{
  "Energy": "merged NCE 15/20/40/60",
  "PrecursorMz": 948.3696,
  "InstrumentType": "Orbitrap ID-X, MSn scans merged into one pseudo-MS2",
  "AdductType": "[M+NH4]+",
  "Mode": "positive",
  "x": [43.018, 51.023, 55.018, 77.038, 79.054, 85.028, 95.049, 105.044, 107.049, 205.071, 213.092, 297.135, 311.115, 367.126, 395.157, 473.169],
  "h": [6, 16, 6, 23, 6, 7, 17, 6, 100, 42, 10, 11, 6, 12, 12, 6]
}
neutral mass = 930.3369
fragments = 205.071 C8H13O6+, 107.049 C7H7O+, 77.038 C6H5+
formula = C42H58O23
rdbe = 14
groups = ester; alcohol; glycoside; benzene ring
smiles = OC1C(COC(C)=O)OC(OC(CC(=O)OCc2ccc(OC3OC(CO)C(O)C(O)C3O)cc2)(CC(C)C)C(=O)OCc2ccc(OC3OC(CO)C(O)C(O)C3O)cc2)C(O)C1O
name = Gymnoside III
